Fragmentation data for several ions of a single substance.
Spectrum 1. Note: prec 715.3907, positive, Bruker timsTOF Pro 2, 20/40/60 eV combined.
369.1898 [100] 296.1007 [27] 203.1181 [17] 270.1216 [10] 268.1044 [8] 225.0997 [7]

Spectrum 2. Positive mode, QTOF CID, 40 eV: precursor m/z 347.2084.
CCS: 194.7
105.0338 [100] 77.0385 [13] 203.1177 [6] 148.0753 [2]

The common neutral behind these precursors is 346.2007 from 715.3907 as [2M+Na]+, 346.2011 from 347.2084 as [M+H]+.
1. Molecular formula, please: C18H26N4O3
2. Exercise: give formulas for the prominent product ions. from the [M+H]+ precursor, 203.1177 C12H15N2O+, 105.0338 C7H5O+, 77.0385 C6H5+
3. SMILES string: CC(C)(C)NC(=O)NC(=O)CN1CCN(C(=O)c2ccccc2)CC1
